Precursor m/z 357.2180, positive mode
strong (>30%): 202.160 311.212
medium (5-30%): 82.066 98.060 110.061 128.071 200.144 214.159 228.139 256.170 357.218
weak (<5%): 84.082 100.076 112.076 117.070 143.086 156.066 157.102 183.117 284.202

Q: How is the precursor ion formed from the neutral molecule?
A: [M+H]+
Q: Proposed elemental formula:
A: C21H28N2O3
Q: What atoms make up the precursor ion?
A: C21H29N2O3+
Q: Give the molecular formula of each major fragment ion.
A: 311.212 C20H27N2O+; 228.139 C15H18NO+; 202.160 C14H20N+; 128.071 C6H10NO2+; 98.060 C5H8NO+
Q: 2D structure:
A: c1cccc2c1CC1(CC2)CCN(C(=O)C2CCC(C(=O)O)NC2)CC1
Q: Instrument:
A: Bruker timsTOF Pro 2
Q: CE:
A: 40 eV
Q: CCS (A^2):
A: 194.5
